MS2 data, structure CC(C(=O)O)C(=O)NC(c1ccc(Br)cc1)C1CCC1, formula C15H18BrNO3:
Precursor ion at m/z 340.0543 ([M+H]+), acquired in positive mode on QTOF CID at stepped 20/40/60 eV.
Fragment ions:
strong (>30%): 168.965
medium (5-30%): 90.047 129.070 144.093 223.012
weak (<5%): 89.039 100.040 118.050 143.086
